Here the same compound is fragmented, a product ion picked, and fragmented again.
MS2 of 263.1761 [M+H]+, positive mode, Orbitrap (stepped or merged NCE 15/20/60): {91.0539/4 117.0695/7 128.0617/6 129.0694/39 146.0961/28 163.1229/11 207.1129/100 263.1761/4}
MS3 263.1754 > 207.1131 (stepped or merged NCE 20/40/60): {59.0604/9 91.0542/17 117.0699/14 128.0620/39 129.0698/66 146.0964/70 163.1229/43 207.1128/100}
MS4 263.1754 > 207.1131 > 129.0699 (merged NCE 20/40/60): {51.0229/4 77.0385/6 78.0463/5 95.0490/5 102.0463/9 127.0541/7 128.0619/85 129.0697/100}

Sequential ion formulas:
C15H23N2O2+ -(C4H8)-> C11H15N2O2+ -(CH6N2O2)-> C10H9+
Determine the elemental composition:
C15H22N2O2
Identify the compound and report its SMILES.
CC(C)(C)OC(=O)NC1CNCC1c1ccccc1
